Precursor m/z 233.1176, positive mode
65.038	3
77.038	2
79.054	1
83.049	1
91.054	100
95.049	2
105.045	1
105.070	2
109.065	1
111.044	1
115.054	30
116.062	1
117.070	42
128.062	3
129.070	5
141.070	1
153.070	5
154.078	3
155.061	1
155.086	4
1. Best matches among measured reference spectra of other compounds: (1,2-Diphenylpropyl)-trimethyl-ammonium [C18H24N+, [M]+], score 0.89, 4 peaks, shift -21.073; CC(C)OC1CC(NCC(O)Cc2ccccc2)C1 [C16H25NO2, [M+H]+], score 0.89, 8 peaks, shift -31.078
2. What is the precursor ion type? [M+H]+
3. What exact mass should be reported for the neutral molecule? 232.1099
4. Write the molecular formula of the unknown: C14H16O3
5. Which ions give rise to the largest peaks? 153.070 C12H9+; 129.070 C10H9+; 117.070 C9H9+; 115.054 C9H7+; 91.054 C7H7+
6. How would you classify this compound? Kavalactones
7. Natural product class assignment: Shikimates and Phenylpropanoids > Styrylpyrones
8. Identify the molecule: Dihydrokavain
9. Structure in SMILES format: COC1=CC(=O)OC(CCc2ccccc2)C1
10. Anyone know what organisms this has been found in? Piper methysticum, Piper majusculum
11. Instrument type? Orbitrap ID-X
12. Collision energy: 60% (normalized)
